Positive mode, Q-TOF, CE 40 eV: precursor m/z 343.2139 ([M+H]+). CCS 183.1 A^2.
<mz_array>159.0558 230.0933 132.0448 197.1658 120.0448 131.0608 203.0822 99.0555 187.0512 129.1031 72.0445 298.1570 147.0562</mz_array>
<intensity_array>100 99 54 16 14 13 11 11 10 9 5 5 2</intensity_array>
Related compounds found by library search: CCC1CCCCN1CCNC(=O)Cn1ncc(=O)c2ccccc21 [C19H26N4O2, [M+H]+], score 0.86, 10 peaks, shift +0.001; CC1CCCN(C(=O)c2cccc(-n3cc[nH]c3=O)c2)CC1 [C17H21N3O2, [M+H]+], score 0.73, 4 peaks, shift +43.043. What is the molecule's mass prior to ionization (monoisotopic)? 342.2056. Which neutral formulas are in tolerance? C19H26N4O2 (+3.1 ppm), C9H24F2N10O2 (+4.2 ppm), C16H30N4O2S (-6.8 ppm), C16H32F2O3S (+7.6 ppm); 32 CHNOPSFCl formulas within 10 ppm. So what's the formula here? C19H26N4O2. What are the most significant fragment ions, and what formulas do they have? 298.1570 C17H20N3O2+; 230.0933 C12H12N3O2+; 197.1658 C11H21N2O+; 187.0512 C10H7N2O2+; 159.0558 C9H7N2O+; 131.0608 C8H7N2+; 129.1031 C6H13N2O+. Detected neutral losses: C2H7N (dimethylamine or ethylamine) to 298.1570. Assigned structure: C(CN(C)C)N(C(=O)Cn1ncc(=O)c2ccccc21)C1CCCC1.
